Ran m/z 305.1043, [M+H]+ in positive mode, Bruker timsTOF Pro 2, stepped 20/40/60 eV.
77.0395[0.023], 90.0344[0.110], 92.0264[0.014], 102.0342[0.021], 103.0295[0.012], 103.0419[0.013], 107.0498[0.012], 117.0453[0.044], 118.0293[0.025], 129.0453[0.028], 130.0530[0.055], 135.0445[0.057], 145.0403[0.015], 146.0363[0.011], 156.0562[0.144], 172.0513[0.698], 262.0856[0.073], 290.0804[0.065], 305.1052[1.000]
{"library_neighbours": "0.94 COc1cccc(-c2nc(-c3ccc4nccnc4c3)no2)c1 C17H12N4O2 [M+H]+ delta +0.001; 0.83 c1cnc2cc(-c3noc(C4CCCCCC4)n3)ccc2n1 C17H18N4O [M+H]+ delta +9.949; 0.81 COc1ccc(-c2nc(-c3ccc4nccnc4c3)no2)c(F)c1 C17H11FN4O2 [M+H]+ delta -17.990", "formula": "C17H12N4O2", "smiles": "COc1ccc(-c2nc(-c3ccc4nccnc4c3)no2)cc1"}
